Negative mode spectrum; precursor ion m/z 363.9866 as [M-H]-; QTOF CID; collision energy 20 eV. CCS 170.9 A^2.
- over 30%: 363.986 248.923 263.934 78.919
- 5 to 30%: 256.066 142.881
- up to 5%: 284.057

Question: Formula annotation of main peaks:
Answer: 263.934 C7H7BrNO3S-; 256.066 C11H14NO4S-; 248.923 C7H6BrO3S-; 78.919 Br-
Question: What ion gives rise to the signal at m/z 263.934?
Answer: C7H7BrNO3S-
Question: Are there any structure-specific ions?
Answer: 78.919 = bromide
Question: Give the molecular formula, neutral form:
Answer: C12H16BrNO5S
Question: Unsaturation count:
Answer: 5
Question: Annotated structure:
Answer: COc1ccc(S(=O)(=O)NC(C(=O)O)C(C)C)c(Br)c1
Question: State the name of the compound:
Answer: (2R)-2-(2-bromo-4-methoxybenzenesulfonamido)-3-methylbutanoic acid
